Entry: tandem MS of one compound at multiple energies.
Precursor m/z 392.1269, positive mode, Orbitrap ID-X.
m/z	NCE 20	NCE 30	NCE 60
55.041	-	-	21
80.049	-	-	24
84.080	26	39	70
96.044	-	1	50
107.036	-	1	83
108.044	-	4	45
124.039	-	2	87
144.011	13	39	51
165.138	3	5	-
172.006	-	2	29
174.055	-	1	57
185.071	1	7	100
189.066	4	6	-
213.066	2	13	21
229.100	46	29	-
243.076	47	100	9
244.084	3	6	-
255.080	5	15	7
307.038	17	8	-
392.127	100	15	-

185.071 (C11H9N2O+) becomes the base peak at high energy, while 392.127 (C18H22N3O5S+) holds that role at low energy.
Q: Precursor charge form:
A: [M+H]+
Q: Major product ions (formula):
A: 307.038 C13H11N2O5S+; 255.080 C11H15N2O3S+; 243.076 C13H11N2O3+; 229.100 C10H17N2O2S+; 213.066 C12H9N2O2+; 185.071 C11H9N2O+; 172.006 C6H6NO3S+; 144.011 C5H6NO2S+
Q: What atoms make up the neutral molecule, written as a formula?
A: C18H21N3O5S
Q: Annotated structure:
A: Cn1cc(S(=O)(=O)N2CCCCC2)cc1C(=O)Nc1ccc2c(c1)OCO2
